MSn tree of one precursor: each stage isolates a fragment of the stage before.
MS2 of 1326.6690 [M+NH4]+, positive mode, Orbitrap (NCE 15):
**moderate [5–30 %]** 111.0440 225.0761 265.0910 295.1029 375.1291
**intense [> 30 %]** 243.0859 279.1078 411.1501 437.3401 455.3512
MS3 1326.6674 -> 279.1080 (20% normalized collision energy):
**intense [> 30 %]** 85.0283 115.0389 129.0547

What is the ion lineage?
C62H104NO29+ -(C51H85NO21)-> C11H19O8+
1. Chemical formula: C62H100O29
2. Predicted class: Terpene glycosides
3. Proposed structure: OC1C(OC2C(OC(=O)C34CCC(C)(C)CC3C3=CCC5C6(C)CCC(OC7OC(COC8OCC(O)C(O)C8O)C(O)C(O)C7O)C(C)(C)C6CCC5(C)C3(C)CC4O)OCC(O)C2O)OC(C)C(OC2OCC(O)C(OC3OCC(O)C(O)C3O)C2O)C1O
4. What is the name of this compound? Astersaponin F
